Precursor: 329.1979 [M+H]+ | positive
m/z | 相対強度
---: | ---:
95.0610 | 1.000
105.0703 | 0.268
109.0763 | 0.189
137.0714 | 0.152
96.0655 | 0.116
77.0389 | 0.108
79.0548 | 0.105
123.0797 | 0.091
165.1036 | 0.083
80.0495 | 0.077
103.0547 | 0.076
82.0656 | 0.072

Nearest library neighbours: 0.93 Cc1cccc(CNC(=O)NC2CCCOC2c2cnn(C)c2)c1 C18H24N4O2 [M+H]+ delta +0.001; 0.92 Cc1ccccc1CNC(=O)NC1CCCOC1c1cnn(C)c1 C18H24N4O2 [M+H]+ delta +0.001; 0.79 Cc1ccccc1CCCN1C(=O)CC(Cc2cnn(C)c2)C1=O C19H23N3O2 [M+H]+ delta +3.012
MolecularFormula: C18H24N4O2
Assigned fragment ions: 165.1036 C9H13N2O+, 137.0714 C7H9N2O+, 109.0763 C6H9N2+, 105.0703 C8H9+, 95.0610 C5H7N2+, 80.0495 C5H6N+, 79.0548 C6H7+, 77.0389 C6H5+
Diagnostic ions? 77.0389 = phenyl
List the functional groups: urea; benzene ring; pyrazole
Identify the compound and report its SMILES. CC(NC(=O)NC1CCCOC1c1cnn(C)c1)c1ccccc1
Identify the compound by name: 3-[(2R,3S)-2-(1-methyl-1H-pyrazol-4-yl)oxan-3-yl]-1-(1-phenylethyl)urea
Instrument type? Bruker timsTOF Pro 2
Energy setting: 60 eV
Collision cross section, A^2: 179.9
